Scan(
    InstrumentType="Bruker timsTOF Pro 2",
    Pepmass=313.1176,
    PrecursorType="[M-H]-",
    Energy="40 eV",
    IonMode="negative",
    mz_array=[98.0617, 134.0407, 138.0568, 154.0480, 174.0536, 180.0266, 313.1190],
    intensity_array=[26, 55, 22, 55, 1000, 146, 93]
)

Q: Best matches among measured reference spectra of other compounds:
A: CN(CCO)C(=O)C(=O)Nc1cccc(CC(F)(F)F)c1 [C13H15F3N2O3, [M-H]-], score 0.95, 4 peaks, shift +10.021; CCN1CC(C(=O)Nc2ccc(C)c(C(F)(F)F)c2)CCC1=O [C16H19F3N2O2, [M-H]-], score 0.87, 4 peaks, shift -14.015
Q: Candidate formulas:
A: C18H19FN2S (-1.3 ppm), C15H17F3N2O2 (+2.1 ppm), C8H20FN6O4P (-6.0 ppm), C8H14F4N8O (+7.0 ppm); 48 CHNOPSFCl formulas within 10 ppm
Q: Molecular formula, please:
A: C15H17F3N2O2
Q: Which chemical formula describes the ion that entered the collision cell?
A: C15H16F3N2O2-
Q: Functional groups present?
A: amide; lactam; benzene ring; trifluoromethyl
Q: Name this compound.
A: 2-(2-oxopiperidin-1-yl)-N-[3-(2,2,2-trifluoroethyl)phenyl]acetamide
Q: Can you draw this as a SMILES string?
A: O=C(CN1CCCCC1=O)Nc1cccc(CC(F)(F)F)c1
